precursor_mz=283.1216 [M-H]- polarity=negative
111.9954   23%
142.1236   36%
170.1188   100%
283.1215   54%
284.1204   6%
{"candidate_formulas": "C14H21ClN2O2 (-1.0 ppm), C7H18ClFN8O (+4.4 ppm), C11H21FO7 (+6.1 ppm), C20H16N2 (-8.7 ppm); 24 CHNOPSFCl formulas within 10 ppm", "formula": "C14H21ClN2O2", "smiles": "CCC(CC)(CCO)CNC(=O)c1ccncc1Cl", "instrument": "Bruker timsTOF Pro 2", "collision_energy": "stepped 20/40 eV", "ccs": "166.0"}
